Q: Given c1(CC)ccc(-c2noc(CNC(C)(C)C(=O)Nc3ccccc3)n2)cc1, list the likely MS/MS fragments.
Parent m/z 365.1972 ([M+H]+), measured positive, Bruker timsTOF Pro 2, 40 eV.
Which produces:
70.0653 100 C4H8N+
98.0603 11 C5H8NO+
105.0701 3 C8H9+
106.0654 29
122.0604 3 C7H8NO+
134.0968 21 C9H12N+
146.0968 11 C10H12N+
147.0922 36 C9H11N2+
159.0923 3 C10H11N2+
162.0922 4 C10H12NO+
187.1235 14
244.1446 25 C14H18N3O+
